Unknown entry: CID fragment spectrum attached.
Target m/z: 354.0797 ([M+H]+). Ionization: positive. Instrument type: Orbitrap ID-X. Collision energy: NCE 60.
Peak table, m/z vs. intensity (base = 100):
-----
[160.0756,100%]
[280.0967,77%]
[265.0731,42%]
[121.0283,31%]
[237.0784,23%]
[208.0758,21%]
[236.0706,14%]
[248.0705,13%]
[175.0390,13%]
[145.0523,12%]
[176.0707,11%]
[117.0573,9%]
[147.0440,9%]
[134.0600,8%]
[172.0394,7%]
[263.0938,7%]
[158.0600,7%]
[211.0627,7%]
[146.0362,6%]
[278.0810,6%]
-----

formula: C19H15NO4S
smiles: COc1ccc(N2C=C3C(=O)c4ccccc4OC3SCC2=O)cc1
